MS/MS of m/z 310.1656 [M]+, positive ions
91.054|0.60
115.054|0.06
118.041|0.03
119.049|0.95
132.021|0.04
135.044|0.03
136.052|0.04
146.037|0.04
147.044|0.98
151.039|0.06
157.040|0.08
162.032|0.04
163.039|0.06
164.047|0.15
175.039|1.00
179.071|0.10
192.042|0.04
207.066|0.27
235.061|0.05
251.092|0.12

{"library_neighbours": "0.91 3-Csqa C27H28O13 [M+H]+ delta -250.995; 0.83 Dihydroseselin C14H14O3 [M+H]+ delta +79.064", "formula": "C16H24NO5+", "precursor_ion": "C16H24NO5+", "fragments": "207.066 C11H11O4+, 175.039 C10H7O3+, 147.044 C9H7O2+, 119.049 C8H7O+, 91.054 C7H7+", "np_class": "Shikimates and Phenylpropanoids; Phenylpropanoids (C6-C3); Cinnamic acids and derivatives", "name": "sinapine iodide", "smiles": "COc1cc(C=CC(=O)OCC[N+](C)(C)C)cc(OC)c1O", "reported_from": "Arabidopsis thaliana, Brassica napus and 6 more", "instrument": "Orbitrap ID-X", "collision_energy": "60% (normalized)"}
